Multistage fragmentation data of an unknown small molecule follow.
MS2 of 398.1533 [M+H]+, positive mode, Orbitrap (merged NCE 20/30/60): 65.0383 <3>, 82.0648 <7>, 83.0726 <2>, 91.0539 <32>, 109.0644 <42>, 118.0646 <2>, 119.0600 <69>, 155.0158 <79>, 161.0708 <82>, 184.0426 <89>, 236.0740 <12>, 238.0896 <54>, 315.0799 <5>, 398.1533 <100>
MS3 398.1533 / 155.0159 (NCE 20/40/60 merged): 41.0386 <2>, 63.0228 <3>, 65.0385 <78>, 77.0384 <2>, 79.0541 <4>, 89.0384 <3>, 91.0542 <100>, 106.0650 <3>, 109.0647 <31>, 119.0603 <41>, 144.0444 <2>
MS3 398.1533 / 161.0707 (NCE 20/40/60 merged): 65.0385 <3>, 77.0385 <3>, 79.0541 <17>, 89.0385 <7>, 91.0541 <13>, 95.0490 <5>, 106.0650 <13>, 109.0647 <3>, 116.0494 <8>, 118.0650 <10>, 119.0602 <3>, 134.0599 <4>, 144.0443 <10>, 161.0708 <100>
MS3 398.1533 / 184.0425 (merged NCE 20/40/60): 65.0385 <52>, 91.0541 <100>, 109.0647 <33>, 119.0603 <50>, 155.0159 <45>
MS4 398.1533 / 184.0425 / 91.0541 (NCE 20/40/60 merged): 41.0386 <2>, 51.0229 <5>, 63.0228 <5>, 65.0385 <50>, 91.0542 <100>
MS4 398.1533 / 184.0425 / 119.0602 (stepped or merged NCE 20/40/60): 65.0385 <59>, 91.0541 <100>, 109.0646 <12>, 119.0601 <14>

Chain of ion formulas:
C21H24N3O3S+, minus C14H17N3O gives C7H7O2S+
C21H24N3O3S+, minus C12H15NO2S gives C9H9N2O+
C21H24N3O3S+, minus C13H14N2O gives C8H10NO2S+, minus CH3NO2S gives C7H7+
State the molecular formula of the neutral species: C21H23N3O3S
Name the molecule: 6-METHYL-3-[1-(4-METHYLBENZENESULFONYL)PIPERIDIN-4-YL]-3,4-DIHYDROQUINAZOLIN-4-ONE
Identify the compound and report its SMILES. c1cc2ncn(C3CCN(S(=O)(=O)c4ccc(C)cc4)CC3)c(=O)c2cc1C
